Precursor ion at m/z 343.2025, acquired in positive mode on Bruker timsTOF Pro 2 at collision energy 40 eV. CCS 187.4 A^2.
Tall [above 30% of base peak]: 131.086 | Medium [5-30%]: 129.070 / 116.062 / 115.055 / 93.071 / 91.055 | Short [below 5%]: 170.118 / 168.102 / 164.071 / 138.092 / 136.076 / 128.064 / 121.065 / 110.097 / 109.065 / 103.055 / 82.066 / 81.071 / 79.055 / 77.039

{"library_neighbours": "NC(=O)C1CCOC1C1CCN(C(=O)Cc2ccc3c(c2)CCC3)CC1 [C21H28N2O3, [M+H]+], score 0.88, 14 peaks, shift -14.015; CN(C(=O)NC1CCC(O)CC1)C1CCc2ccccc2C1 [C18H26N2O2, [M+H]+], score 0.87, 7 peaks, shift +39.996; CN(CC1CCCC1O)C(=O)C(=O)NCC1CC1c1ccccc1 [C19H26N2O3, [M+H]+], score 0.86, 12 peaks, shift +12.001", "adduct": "[M+H]+", "formula": "C20H26N2O3", "precursor_ion": "C20H27N2O3+", "smiles": "COC(=O)C1CC12CCN(C(=O)NCc1ccc(C3CC3)cc1)CC2"}
